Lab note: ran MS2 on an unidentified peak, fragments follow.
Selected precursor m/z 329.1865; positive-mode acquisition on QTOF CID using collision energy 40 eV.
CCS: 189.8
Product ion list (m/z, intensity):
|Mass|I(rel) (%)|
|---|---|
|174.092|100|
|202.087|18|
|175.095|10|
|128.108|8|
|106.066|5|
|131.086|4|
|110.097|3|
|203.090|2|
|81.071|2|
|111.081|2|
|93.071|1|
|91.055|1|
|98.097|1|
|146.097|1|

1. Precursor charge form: [M+H]+
2. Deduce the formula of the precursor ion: C19H25N2O3+
3. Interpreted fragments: 202.087 C12H12NO2+, 174.092 C11H12NO+, 131.086 C10H11+, 128.108 C7H14NO+, 106.066 C7H8N+
4. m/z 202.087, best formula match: C12H12NO2+
5. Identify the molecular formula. C19H24N2O3
6. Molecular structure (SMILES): O=C(Cc1ccc(N2CCCC2=O)cc1)N1CC2(CCOCC2)C1
